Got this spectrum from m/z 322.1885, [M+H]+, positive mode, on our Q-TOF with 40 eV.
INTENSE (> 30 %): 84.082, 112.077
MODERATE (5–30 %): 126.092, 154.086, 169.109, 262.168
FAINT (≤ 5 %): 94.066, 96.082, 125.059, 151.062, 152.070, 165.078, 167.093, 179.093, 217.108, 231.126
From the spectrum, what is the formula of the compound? C15H23N5O3. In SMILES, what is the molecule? COc1ncnc(N(C)C)c1NC(=O)C1CCCN(C(C)=O)C1. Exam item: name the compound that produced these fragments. 1-acetyl-N-[4-(dimethylamino)-6-methoxypyrimidin-5-yl]piperidine-3-carboxamide.
